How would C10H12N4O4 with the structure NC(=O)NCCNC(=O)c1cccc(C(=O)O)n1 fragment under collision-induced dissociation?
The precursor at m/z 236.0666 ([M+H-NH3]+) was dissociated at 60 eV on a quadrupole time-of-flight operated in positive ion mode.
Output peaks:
strong (>30%): 66.035 76.020 [C5H2N+] 78.035 [C5H4N+] 94.030 [C5H4NO+] 104.014 [C6H2NO+]
medium (5-30%): 69.045 [C3H5N2+] 70.030 [C3H4NO+] 75.012 [C5HN+] 87.055 [C3H7N2O+] 93.044 [C5H5N2+] 103.030 [C6H3N2+] 122.025 [C6H4NO2+] 134.072 [C7H8N3+]
weak (<5%): 80.014 80.051 [C5H6N+] 92.037 [C5H4N2+] 95.015 106.041 133.062 136.051
